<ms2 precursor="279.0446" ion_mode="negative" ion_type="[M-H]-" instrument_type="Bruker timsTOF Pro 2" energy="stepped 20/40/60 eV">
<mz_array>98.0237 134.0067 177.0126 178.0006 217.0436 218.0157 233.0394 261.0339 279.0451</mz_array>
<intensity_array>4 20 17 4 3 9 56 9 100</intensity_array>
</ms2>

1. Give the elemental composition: C12H12N2O4S
2. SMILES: CC(O)(CNC(=O)c1cnc2ccsc2c1)C(=O)O
